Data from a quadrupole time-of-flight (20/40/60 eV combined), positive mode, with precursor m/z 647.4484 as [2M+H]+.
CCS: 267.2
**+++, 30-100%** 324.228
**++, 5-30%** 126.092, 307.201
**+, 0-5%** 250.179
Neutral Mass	323.2209
Formula	C17H29N3O3
Fragments	324.228 C17H30N3O3+; 307.201 C17H27N2O3+; 126.092 C7H12NO+
Smiles	NC(=O)CNC(=O)C1CCC(NC(=O)CC2CCCCC2)CC1
